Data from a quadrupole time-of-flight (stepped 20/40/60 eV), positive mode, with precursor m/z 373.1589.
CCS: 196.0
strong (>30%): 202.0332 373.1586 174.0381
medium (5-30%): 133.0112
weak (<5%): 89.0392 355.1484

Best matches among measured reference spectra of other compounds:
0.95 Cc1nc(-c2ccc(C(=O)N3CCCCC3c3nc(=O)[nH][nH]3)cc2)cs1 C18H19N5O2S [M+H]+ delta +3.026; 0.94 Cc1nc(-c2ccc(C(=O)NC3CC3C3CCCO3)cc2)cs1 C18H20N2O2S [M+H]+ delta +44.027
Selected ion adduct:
[M+H]+
Which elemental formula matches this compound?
C20H24N2O3S
What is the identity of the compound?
2-methyl-4-[4-(2-methyl-1,3-thiazol-4-yl)benzoyl]-1,9-dioxa-4-azaspiro[5.5]undecane
Resolved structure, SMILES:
Cc1nc(-c2ccc(C(=O)N3CC(C)OC4(CCOCC4)C3)cc2)cs1
